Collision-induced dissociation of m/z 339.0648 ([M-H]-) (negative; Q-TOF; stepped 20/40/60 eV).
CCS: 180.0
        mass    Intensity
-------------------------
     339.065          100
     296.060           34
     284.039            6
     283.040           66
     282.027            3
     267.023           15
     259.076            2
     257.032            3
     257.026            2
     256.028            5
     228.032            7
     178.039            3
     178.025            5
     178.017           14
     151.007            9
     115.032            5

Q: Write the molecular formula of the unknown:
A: C17H13ClN4O2
Q: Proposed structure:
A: CC1Oc2ccc(Nc3ncnc4cc(Cl)ccc34)cc2NC1=O
